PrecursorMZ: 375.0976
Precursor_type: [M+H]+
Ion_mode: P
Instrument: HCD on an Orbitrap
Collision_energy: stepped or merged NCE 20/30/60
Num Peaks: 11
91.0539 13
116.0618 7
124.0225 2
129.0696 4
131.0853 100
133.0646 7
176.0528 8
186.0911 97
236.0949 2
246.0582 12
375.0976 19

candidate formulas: C19H16F2N2O2S (+0.7 ppm), C14H12ClFN10 (-4.2 ppm), C14H11FN8O4 (+4.3 ppm), C15H25Cl2FO3S (+4.7 ppm), C21H17ClF2O2 (+4.8 ppm); 79 CHNOPSFCl formulas within 5 ppm
formula: C19H16F2N2O2S
precursor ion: C19H17F2N2O2S+
groups: amide, thioether, benzene ring, aryl fluoride
smiles: Cc1ccc(-c2cnc(SCC(=O)Nc3cc(F)ccc3F)o2)cc1C
